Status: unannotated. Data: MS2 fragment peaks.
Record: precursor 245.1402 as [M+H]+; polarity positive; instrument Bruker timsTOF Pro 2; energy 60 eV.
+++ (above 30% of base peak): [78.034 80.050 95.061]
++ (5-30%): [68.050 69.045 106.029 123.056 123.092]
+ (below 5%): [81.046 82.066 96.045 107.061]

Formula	C13H16N4O
Smiles	CCn1cc(C(C)NC(=O)c2cccnc2)cn1
Name	N-[1-(1-ethyl-1H-pyrazol-4-yl)ethyl]pyridine-3-carboxamide
